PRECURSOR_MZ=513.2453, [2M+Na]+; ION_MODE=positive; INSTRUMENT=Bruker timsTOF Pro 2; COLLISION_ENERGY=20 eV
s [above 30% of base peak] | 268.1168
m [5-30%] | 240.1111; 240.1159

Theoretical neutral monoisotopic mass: 245.1277
Best-matching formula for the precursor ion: C24H30N10NaO2+
Fragment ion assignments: 268.1168 C12H15N5NaO+
Q: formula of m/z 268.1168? C12H15N5NaO+
What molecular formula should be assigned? C12H15N5O
Anyone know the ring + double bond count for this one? 8
Which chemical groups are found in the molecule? amide; pyridine
Proposed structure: O=C(NC1CCCCC1)c1ccc2nnnn2c1
